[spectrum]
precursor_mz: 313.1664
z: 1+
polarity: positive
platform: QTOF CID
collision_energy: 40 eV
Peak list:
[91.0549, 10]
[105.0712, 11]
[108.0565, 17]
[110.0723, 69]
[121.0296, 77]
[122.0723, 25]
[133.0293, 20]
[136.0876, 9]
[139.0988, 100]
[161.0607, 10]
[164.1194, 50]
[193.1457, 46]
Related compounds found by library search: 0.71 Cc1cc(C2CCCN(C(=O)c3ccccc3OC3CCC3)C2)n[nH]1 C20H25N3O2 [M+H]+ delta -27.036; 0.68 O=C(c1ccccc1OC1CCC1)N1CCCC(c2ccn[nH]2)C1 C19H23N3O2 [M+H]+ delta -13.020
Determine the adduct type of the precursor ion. [M+H]+
Candidate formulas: C17H20N4O2 (+1.6 ppm), C9H24N6O4S (+3.7 ppm), C15H19F3N4 (+9.4 ppm); 30 CHNOPSFCl formulas within 10 ppm
Which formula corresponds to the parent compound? C17H20N4O2
For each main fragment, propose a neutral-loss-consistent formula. 161.0607 C10H9O2+, 139.0988 C6H11N4+, 133.0293 C8H5O2+, 122.0723 C6H8N3+, 121.0296 C7H5O2+, 110.0723 C5H8N3+, 108.0565 C5H6N3+, 105.0712 C8H9+
Structure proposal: O=C(NCc1nncn1C1CC1)c1ccccc1OCC1CC1
Record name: N-[(4-cyclopropyl-4H-1,2,4-triazol-3-yl)methyl]-2-(cyclopropylmethoxy)benzamide
